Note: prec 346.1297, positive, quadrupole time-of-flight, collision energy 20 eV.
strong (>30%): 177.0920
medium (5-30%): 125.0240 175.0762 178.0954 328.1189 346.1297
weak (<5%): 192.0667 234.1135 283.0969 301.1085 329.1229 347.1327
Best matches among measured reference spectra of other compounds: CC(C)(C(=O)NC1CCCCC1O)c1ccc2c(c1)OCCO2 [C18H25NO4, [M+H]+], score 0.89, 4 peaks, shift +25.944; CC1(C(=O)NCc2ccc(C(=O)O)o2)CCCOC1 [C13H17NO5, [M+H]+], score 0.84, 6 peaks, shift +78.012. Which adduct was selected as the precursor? [M+H]+. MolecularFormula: C18H19NO6. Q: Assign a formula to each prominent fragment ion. 328.1189 C18H18NO5+; 177.0920 C11H13O2+; 175.0762 C11H11O2+; 125.0240 C6H5O3+. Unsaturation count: 10. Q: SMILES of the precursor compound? CC(C)(C(=O)NCc1ccc(C(=O)O)o1)c1ccc2c(c1)OCCO2.
